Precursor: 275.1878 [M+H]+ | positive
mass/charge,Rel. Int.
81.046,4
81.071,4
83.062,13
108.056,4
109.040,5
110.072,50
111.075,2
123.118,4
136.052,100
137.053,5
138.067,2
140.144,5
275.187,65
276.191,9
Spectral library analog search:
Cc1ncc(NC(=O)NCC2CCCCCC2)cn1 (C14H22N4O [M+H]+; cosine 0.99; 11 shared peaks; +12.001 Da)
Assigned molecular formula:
C15H22N4O
Ring/double-bond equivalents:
7
Can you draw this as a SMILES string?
Cc1ncc(NC(=O)NC2CCCC(C3CC3)C2)cn1
Which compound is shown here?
rac-1-[(1R,3S)-3-cyclopropylcyclohexyl]-3-(2-methylpyrimidin-5-yl)urea
Instrument:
Bruker timsTOF Pro 2
CE:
stepped 20/40/60 eV
Collision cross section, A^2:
178.1
